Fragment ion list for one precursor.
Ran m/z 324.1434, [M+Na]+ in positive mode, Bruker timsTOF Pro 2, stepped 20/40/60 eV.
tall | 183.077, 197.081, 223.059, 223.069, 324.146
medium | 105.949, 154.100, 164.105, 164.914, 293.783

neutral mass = 301.1539
precursor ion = C15H19N5NaO2+
fragments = 223.059 C10H8N4NaO+; 197.081 C9H10N4Na+
formula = C15H19N5O2
rdbe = 9
groups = urea, pyridine, pyrazole
smiles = c1c(C)nn(-c2ccccn2)c1NC(=O)NCC1CCCO1
